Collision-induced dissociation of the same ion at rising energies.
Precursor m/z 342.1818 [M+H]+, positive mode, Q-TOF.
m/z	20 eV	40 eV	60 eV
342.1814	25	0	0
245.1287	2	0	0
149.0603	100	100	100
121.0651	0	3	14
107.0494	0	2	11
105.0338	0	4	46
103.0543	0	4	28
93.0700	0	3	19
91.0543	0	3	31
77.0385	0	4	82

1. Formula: C19H23N3O3
2. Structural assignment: N1C(=O)CCCC1c1c(C)nn(Cc2cccc3c2OCCO3)c1C
